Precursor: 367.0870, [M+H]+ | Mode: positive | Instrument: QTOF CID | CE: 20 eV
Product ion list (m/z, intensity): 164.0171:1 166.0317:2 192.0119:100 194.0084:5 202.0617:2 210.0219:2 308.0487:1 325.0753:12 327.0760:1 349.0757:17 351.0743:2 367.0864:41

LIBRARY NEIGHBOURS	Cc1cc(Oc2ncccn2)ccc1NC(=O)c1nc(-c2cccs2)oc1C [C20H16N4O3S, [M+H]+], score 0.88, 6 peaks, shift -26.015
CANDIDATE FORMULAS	C15H21ClF2N2S2 (-1.5 ppm), C10H22Cl2FN4O3P (+1.8 ppm), C18H14N4O3S (+2.9 ppm), C14H19FO8S (+3.4 ppm), C11H25ClFN2O2PS2 (+8.1 ppm); 152 CHNOPSFCl formulas within 10 ppm
FORMULA	C18H14N4O3S
FRAGMENTS	349.0757 C18H13N4O2S+, 325.0753 C16H13N4O2S+, 192.0119 C9H6NO2S+
RDBE	14
SMILES	Cc1nnc(-c2ccccc2NC(=O)c2nc(-c3cccs3)oc2C)o1
NAME	5-methyl-N-[2-(5-methyl-1,3,4-oxadiazol-2-yl)phenyl]-2-(thiophen-2-yl)-1,3-oxazole-4-carboxamide
